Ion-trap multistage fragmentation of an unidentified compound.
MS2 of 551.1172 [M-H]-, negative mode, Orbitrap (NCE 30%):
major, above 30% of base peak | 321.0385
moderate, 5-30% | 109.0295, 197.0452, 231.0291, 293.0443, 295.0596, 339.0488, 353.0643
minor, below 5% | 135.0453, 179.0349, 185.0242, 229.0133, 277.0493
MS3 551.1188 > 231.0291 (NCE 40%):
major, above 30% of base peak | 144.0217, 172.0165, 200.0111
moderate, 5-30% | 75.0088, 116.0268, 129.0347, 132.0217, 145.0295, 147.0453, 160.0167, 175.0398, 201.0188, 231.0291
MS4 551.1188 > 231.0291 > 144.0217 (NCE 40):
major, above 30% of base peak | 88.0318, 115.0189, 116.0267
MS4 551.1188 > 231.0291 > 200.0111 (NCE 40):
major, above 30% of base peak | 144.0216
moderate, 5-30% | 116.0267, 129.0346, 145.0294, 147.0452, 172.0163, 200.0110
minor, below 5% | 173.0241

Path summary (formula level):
C28H23O12- -(C16H16O7)-> C12H7O5- -(C3H3O3)-> C9H4O2-
C28H23O12- -(C16H16O7)-> C12H7O5- -(CH3O)-> C11H4O4-
1. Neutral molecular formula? C28H24O12
2. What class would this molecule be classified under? Phenylpropanoids and polyketides / 2-arylbenzofuran flavonoids
3. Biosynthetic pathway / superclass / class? Shikimates and Phenylpropanoids > Lignans
4. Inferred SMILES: c1(O)cc(CC(OC(=O)C=Cc2ccc(O)c3c2C(C(=O)OC)C(c2ccc(O)c(O)c2)O3)C(=O)O)ccc1O
5. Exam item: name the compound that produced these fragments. Monomethyl lithospermate
6. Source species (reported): Salvia miltiorrhiza, Lithospermum erythrorhizon
